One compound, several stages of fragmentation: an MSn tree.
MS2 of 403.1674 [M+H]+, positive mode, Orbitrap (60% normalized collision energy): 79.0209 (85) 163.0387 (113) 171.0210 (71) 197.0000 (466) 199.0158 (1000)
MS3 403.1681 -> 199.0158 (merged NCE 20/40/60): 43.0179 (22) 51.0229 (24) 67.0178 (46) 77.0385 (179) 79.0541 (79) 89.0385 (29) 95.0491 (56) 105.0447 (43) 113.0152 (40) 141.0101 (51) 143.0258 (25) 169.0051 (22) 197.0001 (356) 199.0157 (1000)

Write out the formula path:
C23H28ClO4+ -(C14H20O)-> C9H8ClO3+
Formula: C23H27ClO4. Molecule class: Organooxygen compounds / Carbonyl compounds. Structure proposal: c1(Cl)c(C)c(C=O)c(O)c(CC=C(C)C=CC2(C)C(C)C=CC(=O)C2C)c1O. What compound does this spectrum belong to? Ilicicolin E.
